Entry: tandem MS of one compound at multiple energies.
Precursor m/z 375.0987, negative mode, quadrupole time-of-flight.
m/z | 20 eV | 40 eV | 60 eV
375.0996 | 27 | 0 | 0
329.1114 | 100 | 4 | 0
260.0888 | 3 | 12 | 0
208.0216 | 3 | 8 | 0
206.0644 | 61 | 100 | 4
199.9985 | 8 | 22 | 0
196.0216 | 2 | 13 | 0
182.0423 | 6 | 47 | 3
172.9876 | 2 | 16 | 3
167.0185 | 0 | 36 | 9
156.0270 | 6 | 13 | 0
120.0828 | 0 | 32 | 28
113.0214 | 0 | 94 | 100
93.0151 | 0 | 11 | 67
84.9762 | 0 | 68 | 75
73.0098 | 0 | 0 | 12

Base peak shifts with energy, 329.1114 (C18H15F2N2O2-) first, then 113.0214 (C6H3F2-) at the top of the ramp.
Question: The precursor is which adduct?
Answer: [M-H]-
Question: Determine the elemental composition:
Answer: C19H18F2N2O2S
Question: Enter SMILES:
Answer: Cc1ccc(NC(=O)C2CSCN2C(=O)c2cc(F)cc(F)c2)c(C)c1
